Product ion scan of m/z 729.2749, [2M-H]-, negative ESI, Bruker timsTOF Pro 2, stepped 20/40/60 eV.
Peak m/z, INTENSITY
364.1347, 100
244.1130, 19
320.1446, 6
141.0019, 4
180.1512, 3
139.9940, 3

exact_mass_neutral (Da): 365.1409. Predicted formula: C17H23N3O4S. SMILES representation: C(=O)(O)c1cccc(S(=O)(=O)Nc2cnn(CC(C)C)c2C(C)C)c1.
